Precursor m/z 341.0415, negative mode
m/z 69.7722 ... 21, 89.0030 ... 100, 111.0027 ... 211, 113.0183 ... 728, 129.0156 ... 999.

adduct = [M-H]-
formula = C14H12F2N2O4S
fragments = 129.0156 C6H3F2O-, 113.0183 C4H5N2S-, 111.0027 C4H3N2S-
smiles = CC(Oc1ccc(F)c(F)c1)C(=O)NCc1nc(C(=O)O)cs1
instrument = Bruker timsTOF Pro 2
collision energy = 60 eV
ccs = 180.0
